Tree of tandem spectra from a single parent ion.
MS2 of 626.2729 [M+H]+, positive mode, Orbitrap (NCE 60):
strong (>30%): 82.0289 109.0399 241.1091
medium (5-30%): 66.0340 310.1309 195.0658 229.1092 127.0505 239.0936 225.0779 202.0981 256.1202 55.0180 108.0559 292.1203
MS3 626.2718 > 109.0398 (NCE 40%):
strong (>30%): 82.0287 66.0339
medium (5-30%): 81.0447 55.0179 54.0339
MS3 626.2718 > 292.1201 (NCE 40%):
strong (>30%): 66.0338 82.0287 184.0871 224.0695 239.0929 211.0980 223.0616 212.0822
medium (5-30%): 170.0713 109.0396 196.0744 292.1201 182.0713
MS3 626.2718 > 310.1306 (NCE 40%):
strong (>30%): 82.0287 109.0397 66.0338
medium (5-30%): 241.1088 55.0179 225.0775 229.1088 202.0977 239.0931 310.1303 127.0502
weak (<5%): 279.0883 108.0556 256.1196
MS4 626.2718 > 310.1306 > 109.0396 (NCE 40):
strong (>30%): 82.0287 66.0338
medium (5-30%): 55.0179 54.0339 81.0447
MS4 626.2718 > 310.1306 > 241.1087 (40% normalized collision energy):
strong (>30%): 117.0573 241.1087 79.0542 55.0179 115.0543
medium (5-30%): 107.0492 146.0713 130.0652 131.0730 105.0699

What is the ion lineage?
C33H36N7O6+ -(C17H22N2O5)-> C16H14N5O+
C33H36N7O6+ -(C17H20N2O4)-> C16H16N5O2+ -(C3H3NO)-> C13H13N4O+
formula: C33H35N7O6
name: CHMFL-BMX-078
smiles: C=CC(=O)Nc1cc(Nc2ncc(C(=O)Nc3cc(NC(=O)c4cc(OC)c(OC)c(OC)c4)ccc3C)c(NC)n2)ccc1C
